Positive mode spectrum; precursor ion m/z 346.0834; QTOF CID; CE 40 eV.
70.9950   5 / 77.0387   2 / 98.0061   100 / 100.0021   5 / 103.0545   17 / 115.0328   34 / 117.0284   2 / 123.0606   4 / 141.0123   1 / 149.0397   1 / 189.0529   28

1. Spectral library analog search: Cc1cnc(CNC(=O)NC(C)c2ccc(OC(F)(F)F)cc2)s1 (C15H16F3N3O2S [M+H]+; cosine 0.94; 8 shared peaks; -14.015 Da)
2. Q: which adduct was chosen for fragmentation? [M+H]+
3. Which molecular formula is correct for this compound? C14H14F3N3O2S
4. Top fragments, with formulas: 189.0529 C9H8F3O+; 115.0328 C4H7N2S+; 103.0545 C8H7+; 98.0061 C4H4NS+
5. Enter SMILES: CC(NC(=O)NCc1cscn1)c1ccc(OC(F)(F)F)cc1
6. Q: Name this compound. 3-[(1,3-thiazol-4-yl)methyl]-1-[(1S)-1-[4-(trifluoromethoxy)phenyl]ethyl]urea
